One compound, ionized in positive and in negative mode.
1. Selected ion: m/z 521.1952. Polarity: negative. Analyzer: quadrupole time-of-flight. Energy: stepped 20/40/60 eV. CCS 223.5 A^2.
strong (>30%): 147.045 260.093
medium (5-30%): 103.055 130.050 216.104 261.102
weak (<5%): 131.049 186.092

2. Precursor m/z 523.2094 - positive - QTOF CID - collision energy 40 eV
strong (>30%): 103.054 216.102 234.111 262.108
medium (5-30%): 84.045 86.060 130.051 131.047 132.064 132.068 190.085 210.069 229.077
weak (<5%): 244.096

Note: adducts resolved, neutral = 261.1012 from 521.1952 as [2M-H]-; 261.1011 from 523.2094 as [2M+H]+.
Q: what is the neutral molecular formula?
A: C14H15NO4
Q: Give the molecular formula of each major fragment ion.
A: from the [2M+H]+ precursor, 262.108 C14H16NO4+, 234.111 C13H16NO3+, 216.102 C13H14NO2+, 132.064 C5H10NO3+, 103.054 C8H7+
Q: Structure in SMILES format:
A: O=C(O)C1COCCN1C(=O)C1Cc2ccccc21
